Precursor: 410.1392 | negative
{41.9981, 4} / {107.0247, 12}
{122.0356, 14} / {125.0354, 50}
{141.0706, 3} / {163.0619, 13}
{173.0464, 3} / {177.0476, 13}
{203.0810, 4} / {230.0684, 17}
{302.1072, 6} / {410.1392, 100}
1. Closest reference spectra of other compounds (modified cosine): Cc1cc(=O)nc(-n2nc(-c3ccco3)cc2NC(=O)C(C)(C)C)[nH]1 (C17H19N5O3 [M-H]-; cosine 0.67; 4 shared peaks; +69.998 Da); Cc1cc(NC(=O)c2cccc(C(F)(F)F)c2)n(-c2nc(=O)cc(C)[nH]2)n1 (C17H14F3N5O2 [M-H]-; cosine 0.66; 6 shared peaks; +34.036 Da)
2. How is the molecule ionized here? [M-H]-
3. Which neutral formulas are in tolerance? C14H21F4N7OS (+0.1 ppm), C14H27ClF4N3O2P (-0.2 ppm), C21H22ClN5O2 (+0.7 ppm), C16H22ClF4N5O (+3.8 ppm); 78 CHNOPSFCl formulas within 5 ppm
4. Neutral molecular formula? C21H22ClN5O2
5. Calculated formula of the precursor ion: C21H21ClN5O2-
6. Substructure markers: 41.9981 = cyanate
7. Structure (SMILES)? c1cc(C2(C(=O)Nc3cc(C)nn3-c3nc(=O)cc(C)[nH]3)CCCC2)ccc1Cl
8. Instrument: Orbitrap ID-X
9. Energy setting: merged NCE 20/45/60
